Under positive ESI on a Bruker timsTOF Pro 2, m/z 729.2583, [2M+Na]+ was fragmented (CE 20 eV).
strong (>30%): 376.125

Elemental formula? C17H18F3N3O2
